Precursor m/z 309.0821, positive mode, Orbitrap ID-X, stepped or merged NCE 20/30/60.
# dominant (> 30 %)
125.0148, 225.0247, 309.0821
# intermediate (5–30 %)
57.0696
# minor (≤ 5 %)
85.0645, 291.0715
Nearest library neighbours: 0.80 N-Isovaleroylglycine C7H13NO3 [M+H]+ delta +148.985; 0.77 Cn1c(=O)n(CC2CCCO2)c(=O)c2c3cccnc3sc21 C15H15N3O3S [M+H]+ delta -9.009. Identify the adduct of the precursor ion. [M+H]+. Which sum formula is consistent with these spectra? C15H17ClN2OS. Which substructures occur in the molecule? amide; benzene ring; thiazole; aryl chloride. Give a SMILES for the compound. c1ccc(Cl)c(Cc2cnc(NC(=O)CCCC)s2)c1.
